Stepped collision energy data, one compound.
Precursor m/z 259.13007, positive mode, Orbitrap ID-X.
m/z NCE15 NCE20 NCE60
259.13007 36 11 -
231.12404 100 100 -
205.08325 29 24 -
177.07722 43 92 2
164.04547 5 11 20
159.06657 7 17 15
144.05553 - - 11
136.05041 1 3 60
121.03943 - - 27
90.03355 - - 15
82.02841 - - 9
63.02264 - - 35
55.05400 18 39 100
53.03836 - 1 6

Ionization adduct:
[M+H]+
What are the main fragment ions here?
205.08325 C8H9N6O+, 90.03355 C6H4N+, 63.02264 C5H3+, 55.05400 C4H7+
What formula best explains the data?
C12H14N6O
Deduced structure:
CN(C(=O)c1ccc(-c2nn[nH]n2)cn1)C1CCC1
